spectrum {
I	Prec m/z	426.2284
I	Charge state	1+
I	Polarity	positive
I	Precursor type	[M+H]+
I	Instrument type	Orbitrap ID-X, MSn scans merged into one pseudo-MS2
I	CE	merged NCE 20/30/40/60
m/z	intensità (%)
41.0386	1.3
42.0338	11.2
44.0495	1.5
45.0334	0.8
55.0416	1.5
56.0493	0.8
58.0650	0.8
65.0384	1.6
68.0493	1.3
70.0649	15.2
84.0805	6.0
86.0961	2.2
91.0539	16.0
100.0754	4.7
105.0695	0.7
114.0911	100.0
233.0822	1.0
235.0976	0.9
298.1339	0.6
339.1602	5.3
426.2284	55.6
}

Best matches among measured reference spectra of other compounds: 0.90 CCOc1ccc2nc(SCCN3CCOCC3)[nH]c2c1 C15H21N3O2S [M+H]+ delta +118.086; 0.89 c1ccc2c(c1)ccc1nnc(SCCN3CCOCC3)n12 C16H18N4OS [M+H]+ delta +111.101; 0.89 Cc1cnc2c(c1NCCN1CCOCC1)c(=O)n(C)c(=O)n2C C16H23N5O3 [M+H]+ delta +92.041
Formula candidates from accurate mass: C26H27N5O (-1.0 ppm), C21H27F4N5 (+2.0 ppm), C15H32FN7O4S (-2.2 ppm), C16H36N5O4PS (-3.4 ppm); 36 CHNOPSFCl formulas within 5 ppm
What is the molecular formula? C26H27N5O
What's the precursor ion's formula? C26H28N5O+
Determine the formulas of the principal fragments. 339.1602 C22H19N4+, 114.0911 C6H12NO+, 100.0754 C5H10NO+, 91.0539 C7H7+, 84.0805 C5H10N+, 70.0649 C4H8N+, 42.0338 C2H4N+
Detected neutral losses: C4H9NO (morpholine) to 339.1602
Top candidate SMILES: Cc1c(Cc2ccccc2)c(NCCN2CCOCC2)n2c(nc3ccccc32)c1C#N
